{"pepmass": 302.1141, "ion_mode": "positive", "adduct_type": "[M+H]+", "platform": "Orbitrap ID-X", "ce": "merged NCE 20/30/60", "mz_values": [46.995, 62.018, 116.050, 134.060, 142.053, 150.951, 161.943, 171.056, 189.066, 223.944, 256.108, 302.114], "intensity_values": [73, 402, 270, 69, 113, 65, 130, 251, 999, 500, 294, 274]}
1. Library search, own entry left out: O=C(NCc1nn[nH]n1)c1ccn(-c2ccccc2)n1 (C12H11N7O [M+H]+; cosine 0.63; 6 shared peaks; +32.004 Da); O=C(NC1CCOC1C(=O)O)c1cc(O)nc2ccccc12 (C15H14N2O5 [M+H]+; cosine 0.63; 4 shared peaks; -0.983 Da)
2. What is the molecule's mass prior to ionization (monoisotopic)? 301.1063
3. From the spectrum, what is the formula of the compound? C15H15N3O4
4. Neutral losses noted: CH2O2 (formic acid (or H2O + CO)) to 256.108
5. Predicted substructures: carboxylic acid; amide; benzene ring; pyrazole
6. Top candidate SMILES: O=C(NC1(C(=O)O)CCOC1)c1ccn(-c2ccccc2)n1
